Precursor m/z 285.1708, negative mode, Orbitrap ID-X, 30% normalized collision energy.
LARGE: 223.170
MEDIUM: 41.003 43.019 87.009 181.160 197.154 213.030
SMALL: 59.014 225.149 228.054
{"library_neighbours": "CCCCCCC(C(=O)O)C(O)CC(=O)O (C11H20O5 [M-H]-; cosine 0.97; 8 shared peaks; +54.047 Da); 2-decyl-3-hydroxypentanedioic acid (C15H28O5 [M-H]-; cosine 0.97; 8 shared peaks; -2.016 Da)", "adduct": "[M-H]-", "neutral_mass": "286.1780", "candidate_formulas": "C11H22F4N4 (+0.1 ppm), C15H26O5 (+0.2 ppm), C9H19FN10 (+0.9 ppm), C16H22N4O (-4.5 ppm), C16H27FOS (+4.9 ppm); 6 CHNOPSFCl formulas within 5 ppm", "formula": "C15H26O5", "fragments": "223.170 C14H23O2-, 197.154 C12H21O2-, 181.160 C12H21O-", "diagnostic_ions": "59.014 = acetate or sugar cross-ring ion", "rdbe": "3", "name": "2-Dec-9-enyl-3-hydroxypentanedioic acid", "smiles": "C=CCCCCCCCCC(C(=O)O)C(O)CC(=O)O"}
